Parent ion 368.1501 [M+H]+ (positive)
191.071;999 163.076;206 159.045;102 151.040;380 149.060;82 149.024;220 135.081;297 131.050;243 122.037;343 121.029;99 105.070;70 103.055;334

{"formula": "C21H21NO5", "fragments": "191.071 C11H11O3+; 163.076 C10H11O2+; 151.040 C8H7O3+; 149.024 C8H5O3+; 135.081 C9H11O+; 131.050 C9H7O+; 122.037 C7H6O2+; 103.055 C8H7+", "smiles": "C=CCOc1ccc(C(=O)NC2(C(=O)O)Cc3ccccc3C2)cc1OC", "instrument": "Bruker timsTOF Pro 2", "collision_energy": "40 eV", "ccs": "281.3"}
